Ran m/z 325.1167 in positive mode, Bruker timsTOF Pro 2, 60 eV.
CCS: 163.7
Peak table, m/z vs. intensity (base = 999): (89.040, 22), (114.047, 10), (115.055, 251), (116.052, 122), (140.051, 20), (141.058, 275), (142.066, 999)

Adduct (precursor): [M+H]+
Elemental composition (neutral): C16H15F3N2O2
Assigned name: (3S,4S)-1-[(quinolin-8-yl)methyl]-4-(trifluoromethyl)pyrrolidine-3-carboxylic acid
Can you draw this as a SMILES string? O=C(O)C1CN(Cc2cccc3cccnc23)CC1C(F)(F)F
